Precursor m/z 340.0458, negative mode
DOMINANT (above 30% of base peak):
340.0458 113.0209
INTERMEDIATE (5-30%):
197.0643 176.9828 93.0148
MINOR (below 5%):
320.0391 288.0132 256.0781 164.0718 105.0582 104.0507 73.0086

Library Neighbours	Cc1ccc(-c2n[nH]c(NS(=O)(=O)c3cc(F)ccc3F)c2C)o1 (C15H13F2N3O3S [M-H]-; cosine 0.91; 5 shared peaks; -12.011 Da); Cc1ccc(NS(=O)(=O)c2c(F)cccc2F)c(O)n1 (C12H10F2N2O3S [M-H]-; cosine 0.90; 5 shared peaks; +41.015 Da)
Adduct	[M-H]-
Formula	C15H13F2NO4S
Fragments	176.9828 C6H3F2O2S-; 113.0209 C6H3F2-; 93.0148 C6H2F-
Smiles	COC(=O)c1ccc(C)c(NS(=O)(=O)c2ccc(F)cc2F)c1
Instrument	Bruker timsTOF Pro 2
Collision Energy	stepped 20/40/60 eV
Ccs	171.4
